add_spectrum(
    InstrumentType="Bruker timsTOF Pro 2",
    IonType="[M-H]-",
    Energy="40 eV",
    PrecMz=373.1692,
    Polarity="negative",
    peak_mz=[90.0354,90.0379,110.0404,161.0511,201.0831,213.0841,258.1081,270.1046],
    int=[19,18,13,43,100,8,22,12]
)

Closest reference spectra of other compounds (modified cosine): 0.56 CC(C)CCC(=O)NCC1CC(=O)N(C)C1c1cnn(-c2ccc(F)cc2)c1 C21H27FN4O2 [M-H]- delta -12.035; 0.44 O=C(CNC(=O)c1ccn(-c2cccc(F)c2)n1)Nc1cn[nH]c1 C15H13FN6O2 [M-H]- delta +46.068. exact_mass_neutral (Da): 374.1754. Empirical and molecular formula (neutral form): C19H23FN4O3. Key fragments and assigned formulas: 270.1046 C15H13FN3O-; 213.0841 C13H10FN2-; 201.0831 C12H10FN2-; 161.0511 C9H6FN2-; 90.0354 C6H4N-. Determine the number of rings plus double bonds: 10. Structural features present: amide; lactam; methoxy; benzene ring; pyrazole; aryl fluoride. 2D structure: COC(C)C(=O)NCC1CC(=O)N(C)C1c1cnn(-c2ccc(F)cc2)c1.
